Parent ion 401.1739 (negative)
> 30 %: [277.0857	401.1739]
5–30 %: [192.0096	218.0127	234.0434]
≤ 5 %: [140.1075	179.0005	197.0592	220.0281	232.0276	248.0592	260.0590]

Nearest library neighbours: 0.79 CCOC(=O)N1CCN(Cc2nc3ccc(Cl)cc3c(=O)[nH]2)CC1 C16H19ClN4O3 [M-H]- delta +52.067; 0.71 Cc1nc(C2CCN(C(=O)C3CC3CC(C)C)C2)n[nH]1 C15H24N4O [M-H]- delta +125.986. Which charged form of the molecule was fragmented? [M-H]-. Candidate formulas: C17H32ClFO7 (-2.2 ppm), C21H27ClN4O2 (-2.7 ppm), C14H26N8O4S (+3.5 ppm), C17H23ClN10 (+4.0 ppm), C17H20F2N10 (-7.1 ppm); 116 CHNOPSFCl formulas within 10 ppm. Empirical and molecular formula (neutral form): C21H27ClN4O2. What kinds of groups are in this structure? amide; tertiary amine; benzene ring; piperazine; pyrimidine; aryl chloride. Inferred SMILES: O=C(CCC1CCCC1)N1CCN(Cc2nc3ccc(Cl)cc3c(=O)[nH]2)CC1. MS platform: Bruker timsTOF Pro 2. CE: 40 eV. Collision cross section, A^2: 201.0.
